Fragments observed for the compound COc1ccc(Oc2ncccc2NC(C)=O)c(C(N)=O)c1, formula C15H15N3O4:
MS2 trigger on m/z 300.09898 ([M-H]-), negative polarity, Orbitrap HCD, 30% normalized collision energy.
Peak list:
258.08737 100 C13H12N3O3-
285.07449 98 C14H11N3O4-
240.07691 63 C13H10N3O2-
134.03528 50
243.06399 34
150.06650 33
225.05346 28 C12H7N3O2-
300.09814 17 C15H14N3O4-
108.02106 11
108.05629 8
176.04563 7
123.04450 7 C7H7O2-
